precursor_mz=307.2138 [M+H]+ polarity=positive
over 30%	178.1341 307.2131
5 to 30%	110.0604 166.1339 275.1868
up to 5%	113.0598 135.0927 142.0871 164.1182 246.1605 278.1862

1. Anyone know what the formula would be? C16H26N4O2
2. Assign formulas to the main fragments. 275.1868 C15H23N4O+, 178.1341 C10H16N3+, 166.1339 C9H16N3+, 142.0871 C7H12NO2+, 110.0604 C6H8NO+
3. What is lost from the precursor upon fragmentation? CH4O (methanol) to 275.1868
4. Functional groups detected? amide; methoxy; secondary amine; piperidine; pyrrolidine; pyrazole
5. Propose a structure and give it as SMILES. C1CNCC1(COC)C(=O)N1CCC(c2cc(C)n[nH]2)CC1
6. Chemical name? 1-[3-(methoxymethyl)pyrrolidine-3-carbonyl]-4-(3-methyl-1H-pyrazol-5-yl)piperidine
7. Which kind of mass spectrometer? Bruker timsTOF Pro 2
8. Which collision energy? 20 eV
9. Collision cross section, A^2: 178.8
